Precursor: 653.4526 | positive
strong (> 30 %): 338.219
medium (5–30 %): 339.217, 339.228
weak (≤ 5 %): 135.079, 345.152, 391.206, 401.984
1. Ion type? [2M+Na]+
2. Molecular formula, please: C19H29N3O
3. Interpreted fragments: 338.219 C19H29N3NaO+
4. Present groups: amide; secondary amine; pyridine; pyrrolidine
5. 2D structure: CCCC(NC1CCN(C(=O)C2CCCC2)C1)c1cccnc1
6. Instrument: Bruker timsTOF Pro 2
7. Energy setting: 20/40/60 eV combined
8. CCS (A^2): 259.7
